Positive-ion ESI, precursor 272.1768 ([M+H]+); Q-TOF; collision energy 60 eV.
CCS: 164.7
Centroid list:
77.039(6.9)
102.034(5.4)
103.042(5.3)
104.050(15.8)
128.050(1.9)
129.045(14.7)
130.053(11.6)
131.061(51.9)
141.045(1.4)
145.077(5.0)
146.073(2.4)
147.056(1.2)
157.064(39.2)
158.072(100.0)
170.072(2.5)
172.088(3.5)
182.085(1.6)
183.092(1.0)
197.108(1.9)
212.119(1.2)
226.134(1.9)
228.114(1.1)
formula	C16H21N3O
fragments	158.072 C9H8N3+, 131.061 C8H7N2+, 129.045 C8H5N2+
smiles	CCOC1(C)CCN(c2ncnc3ccccc23)CC1
